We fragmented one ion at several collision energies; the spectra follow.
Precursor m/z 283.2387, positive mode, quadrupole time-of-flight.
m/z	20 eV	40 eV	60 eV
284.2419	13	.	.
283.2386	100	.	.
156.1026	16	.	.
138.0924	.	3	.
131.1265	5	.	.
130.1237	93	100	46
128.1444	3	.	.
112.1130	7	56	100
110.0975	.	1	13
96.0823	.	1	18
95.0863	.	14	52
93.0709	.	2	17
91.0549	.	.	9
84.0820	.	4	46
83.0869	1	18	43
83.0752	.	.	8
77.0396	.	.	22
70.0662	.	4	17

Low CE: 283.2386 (C16H31N2O2+) most intense. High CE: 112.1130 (C7H14N+) most intense.
Q: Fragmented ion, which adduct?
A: [M+H]+
Q: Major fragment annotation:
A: 156.1026 C8H14NO2+; 130.1237 C7H16NO+; 112.1130 C7H14N+; 110.0975 C7H12N+; 96.0823 C6H10N+; 95.0863 C7H11+; 93.0709 C7H9+; 84.0820 C5H10N+
Q: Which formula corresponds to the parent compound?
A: C16H30N2O2
Q: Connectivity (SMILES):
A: O=C(NCC1CCCCCC1)N1CCCC(CO)CC1
